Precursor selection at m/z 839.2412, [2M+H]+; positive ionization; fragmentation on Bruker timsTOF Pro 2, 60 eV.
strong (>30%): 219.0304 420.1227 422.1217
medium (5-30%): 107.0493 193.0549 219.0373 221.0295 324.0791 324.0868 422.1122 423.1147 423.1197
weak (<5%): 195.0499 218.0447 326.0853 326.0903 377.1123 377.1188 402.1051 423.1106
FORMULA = C22H18ClN5O2
FRAGMENTS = 107.0493 C7H7O+
GROUPS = amide, benzene ring, pyrazole, pyrimidine, aryl chloride
SMILES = Cc1cc(Oc2ncccn2)ccc1NC(=O)c1cn(C)nc1-c1ccccc1Cl
